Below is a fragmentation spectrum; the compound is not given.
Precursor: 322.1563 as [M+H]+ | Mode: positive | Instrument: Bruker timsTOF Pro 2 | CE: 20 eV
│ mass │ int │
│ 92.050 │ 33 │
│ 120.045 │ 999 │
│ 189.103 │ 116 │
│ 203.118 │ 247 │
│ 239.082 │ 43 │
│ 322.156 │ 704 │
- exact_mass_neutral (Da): 321.1477
- Formula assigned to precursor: C19H20N3O2+
- Major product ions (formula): 203.118 C12H15N2O+; 189.103 C11H13N2O+; 120.045 C7H6NO+
- Formula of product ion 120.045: C7H6NO+
- Single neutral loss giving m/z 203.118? C7H5NO
- What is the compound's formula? C19H19N3O2
- Total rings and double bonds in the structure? 12
- Functional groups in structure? amide; benzene ring; pyridine; piperidine
- SMILES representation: Cc1ccc(C(=O)N2CCCCC2c2nc3ccccc3o2)cn1
